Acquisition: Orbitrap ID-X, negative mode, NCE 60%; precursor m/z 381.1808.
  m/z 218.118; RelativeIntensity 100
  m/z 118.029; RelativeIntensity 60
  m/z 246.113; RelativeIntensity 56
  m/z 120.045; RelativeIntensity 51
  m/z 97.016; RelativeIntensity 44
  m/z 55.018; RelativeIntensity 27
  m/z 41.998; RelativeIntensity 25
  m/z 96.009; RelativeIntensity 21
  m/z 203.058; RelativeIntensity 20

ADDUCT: [M-H]-
FORMULA: C22H26N2O4
DIAGNOSTIC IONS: 41.998 = cyanate
NAME: 1-(4-methoxyphenyl)-5-oxo-N-[(4-propoxyphenyl)methyl]pyrrolidine-3-carboxamide
SMILES: CCCOc1ccc(CNC(=O)C2CC(=O)N(c3ccc(OC)cc3)C2)cc1
